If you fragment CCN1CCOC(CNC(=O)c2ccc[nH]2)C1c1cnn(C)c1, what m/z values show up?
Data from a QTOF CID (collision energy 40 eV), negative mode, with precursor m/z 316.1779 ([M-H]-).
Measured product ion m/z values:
107.061 (rel. 100) [C6H7N2-]  134.071 (rel. 22) [C7H8N3-]  227.094 (rel. 18) [C12H11N4O-]  109.041 (rel. 17) [C5H5N2O-]  81.047 (rel. 11) [C4H5N2-]  105.043 (rel. 8)
CCS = 175.8
